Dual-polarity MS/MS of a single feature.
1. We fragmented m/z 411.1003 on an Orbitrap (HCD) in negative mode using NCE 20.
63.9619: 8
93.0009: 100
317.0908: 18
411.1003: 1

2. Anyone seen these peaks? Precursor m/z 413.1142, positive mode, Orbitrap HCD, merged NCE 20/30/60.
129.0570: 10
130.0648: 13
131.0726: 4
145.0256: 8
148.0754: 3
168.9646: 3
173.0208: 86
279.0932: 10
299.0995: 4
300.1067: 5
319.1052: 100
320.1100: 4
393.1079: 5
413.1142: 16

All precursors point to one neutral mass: 412.1076 from 411.1003 as [M-H]-; 412.1069 from 413.1142 as [M+H]+.
Question: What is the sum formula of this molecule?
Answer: C19H19F3N2O3S
Question: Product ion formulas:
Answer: from the [M+H]+ precursor, 319.1052 C17H14F3N2O+, 279.0932 C17H12FN2O+, 173.0208 C8H4F3O+, 130.0648 C9H8N+, 129.0570 C9H7N+
Question: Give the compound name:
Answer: N-[1-(ethanesulfonyl)-1,2,3,4-tetrahydroquinolin-6-yl]-2-(trifluoromethyl)benzamide
Question: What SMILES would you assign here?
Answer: CCS(=O)(=O)N1CCCc2cc(NC(=O)c3ccccc3C(F)(F)F)ccc21
